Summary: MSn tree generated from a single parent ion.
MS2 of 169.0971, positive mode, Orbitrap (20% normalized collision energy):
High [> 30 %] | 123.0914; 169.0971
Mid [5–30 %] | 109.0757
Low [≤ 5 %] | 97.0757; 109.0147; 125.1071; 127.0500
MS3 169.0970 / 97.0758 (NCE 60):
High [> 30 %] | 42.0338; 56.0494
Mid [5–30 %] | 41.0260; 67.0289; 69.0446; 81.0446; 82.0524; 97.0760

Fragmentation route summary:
C8H13N2O2+, minus C3H4O2 gives C5H9N2+
1. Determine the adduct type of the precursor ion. [M+H]+
2. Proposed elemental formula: C8H12N2O2
3. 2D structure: Cc1nn(C)c(C)c1CC(=O)O
